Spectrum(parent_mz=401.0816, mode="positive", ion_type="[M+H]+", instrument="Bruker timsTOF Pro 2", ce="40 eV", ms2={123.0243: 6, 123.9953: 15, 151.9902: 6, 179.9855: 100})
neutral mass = 400.0738
precursor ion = C19H15ClFN4O3+
fragments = 151.9902 C7H3ClNO+, 123.9953 C6H3ClN+
formula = C19H14ClFN4O3
rdbe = 14
groups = amide, benzene ring, aryl fluoride, aryl chloride
smiles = O=C(Nc1ccc(Cl)c(C(=O)NC2CC2)c1)c1noc(-c2cccc(F)c2)n1
